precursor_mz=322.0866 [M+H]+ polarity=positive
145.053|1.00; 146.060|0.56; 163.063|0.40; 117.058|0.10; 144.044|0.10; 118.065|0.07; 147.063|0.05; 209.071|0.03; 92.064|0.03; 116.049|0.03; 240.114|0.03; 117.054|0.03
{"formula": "C14H15N3O4S", "smiles": "Cc1c(S(=O)(=O)N2CCc3cccc(C(=O)O)c32)cnn1C", "instrument": "Bruker timsTOF Pro 2", "collision_energy": "40 eV"}
